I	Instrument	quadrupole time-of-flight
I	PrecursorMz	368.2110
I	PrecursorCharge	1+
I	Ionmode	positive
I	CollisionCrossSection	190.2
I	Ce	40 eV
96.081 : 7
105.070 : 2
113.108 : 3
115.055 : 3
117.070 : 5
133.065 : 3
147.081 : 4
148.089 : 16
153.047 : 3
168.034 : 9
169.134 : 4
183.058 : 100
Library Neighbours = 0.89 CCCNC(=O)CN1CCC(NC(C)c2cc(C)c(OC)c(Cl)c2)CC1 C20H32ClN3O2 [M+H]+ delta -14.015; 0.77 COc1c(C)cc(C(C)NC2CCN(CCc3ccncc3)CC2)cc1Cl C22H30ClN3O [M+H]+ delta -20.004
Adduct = [M+H]+
Formula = C19H30ClN3O2
Fragments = 183.058 C10H12ClO+; 169.134 C9H17N2O+; 147.081 C10H11O+; 117.070 C9H9+; 96.081 C6H10N+
Smiles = N1(CC(=O)N(C)C)CCC(NC(C)c2cc(C)c(OC)c(Cl)c2)CC1
